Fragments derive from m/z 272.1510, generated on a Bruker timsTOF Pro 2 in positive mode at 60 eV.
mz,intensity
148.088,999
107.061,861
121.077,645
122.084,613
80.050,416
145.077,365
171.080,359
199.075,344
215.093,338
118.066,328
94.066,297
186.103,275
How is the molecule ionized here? [M+H]+
What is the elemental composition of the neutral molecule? C14H17N5O
Which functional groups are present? phenol, aniline nitrogen, pyrimidine
Please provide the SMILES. Cc1nc(O)c2c(n1)CN(c1nc(C)nc(C)c1C)C2
